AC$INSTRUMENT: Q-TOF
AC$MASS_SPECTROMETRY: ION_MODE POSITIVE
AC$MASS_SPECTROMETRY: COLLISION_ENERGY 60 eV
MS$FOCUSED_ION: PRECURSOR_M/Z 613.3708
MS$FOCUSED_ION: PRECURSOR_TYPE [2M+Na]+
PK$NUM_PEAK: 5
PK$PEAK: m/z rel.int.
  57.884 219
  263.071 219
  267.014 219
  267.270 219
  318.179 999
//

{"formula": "C15H25N3O3", "precursor_ion": "C30H50N6NaO6+", "fragments": "318.179 C15H25N3NaO3+", "rdbe": "5"}
